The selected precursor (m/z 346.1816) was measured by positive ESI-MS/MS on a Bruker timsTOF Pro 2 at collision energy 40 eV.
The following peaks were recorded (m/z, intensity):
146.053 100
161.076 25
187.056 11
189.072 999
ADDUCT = [M+H]+
FORMULA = C20H24FNO3
SMILES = Cc1cc(F)ccc1-c1ccc(CN2CCCC(CCC(=O)O)C2)o1
